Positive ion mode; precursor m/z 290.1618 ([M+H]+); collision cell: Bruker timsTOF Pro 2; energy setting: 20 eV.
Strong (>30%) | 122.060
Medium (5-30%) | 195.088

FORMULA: C14H19N5O2
FRAGMENTS: 195.088 C8H11N4O2+, 122.060 C7H8NO+
SMILES: n1(C)ccc(C)c1C(=O)N1CCC(O)(Cn2ccnn2)C1
NAME: 1-(1,3-dimethyl-1H-pyrrole-2-carbonyl)-3-[(1H-1,2,3-triazol-1-yl)methyl]pyrrolidin-3-ol
